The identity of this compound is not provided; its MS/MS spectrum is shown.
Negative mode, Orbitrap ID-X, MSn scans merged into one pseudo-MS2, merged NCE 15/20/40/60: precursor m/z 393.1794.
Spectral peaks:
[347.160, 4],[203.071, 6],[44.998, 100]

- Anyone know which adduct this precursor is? [M+HCOO]-
- Exact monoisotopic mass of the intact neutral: 348.1811
- What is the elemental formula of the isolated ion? C19H21N8O2-
- Chemical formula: C18H20N8
- Equivalents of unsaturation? 13
- Can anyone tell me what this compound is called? 4-[4-(6-cyclopropylpyrimidin-4-yl)piperazin-1-yl]-6-(1H-imidazol-1-yl)pyrimidine
- Structure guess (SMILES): n1cnc(N2CCN(c3cc(C4CC4)ncn3)CC2)cc1-n1ccnc1
